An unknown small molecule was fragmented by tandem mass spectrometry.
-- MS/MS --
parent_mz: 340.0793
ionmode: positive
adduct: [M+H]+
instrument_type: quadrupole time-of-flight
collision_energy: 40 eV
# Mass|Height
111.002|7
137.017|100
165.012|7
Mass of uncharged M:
339.0711
Parent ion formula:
C14H18N3O3S2+
Determine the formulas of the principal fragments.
165.012 C7H5N2OS+, 137.017 C6H5N2S+
Peak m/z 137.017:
C6H5N2S+
Which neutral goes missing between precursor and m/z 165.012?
C7H13NO2S
Formula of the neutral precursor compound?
C14H17N3O3S2
Calculate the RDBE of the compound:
8
Functional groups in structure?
amide; imidazole; thiazole
Top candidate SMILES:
C=CCN(C(=O)Cc1cn2ccsc2n1)C1CCS(=O)(=O)C1
